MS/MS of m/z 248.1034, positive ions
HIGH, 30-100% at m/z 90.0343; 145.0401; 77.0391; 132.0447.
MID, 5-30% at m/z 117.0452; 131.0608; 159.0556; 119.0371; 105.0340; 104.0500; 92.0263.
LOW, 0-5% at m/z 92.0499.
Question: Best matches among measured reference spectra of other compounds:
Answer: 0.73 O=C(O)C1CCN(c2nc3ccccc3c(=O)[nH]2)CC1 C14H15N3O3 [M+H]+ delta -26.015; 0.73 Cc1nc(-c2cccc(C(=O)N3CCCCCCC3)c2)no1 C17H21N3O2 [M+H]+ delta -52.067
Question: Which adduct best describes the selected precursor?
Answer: [M+H]+
Question: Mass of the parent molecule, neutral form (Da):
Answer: 247.0957
Question: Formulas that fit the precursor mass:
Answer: C12H13N3O3 (+1.7 ppm), C9H14FN3O4 (-2.9 ppm), C7H13F4N3O2 (+7.0 ppm); 14 CHNOPSFCl formulas within 10 ppm
Question: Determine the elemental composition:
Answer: C12H13N3O3
Question: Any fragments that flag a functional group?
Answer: 77.0391 = phenyl
Question: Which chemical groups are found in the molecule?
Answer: carboxylic acid; benzene ring; pyrimidine
Question: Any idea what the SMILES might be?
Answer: CN(CCC(=O)O)c1nc2ccccc2c(=O)[nH]1
Question: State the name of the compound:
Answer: 3-[methyl(4-oxo-3,4-dihydroquinazolin-2-yl)amino]propanoic acid
Question: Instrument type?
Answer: Bruker timsTOF Pro 2
Question: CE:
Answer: 60 eV
Question: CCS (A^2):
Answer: 151.2
